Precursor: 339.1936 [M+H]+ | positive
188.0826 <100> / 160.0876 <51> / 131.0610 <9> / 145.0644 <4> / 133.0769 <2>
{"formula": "C18H22N6O", "smiles": "CN(C)c1nc2cc(C(=O)N3CCCCC3c3cc[nH]n3)ccc2[nH]1", "instrument": "Bruker timsTOF Pro 2", "collision_energy": "40 eV", "ccs": "191.1"}
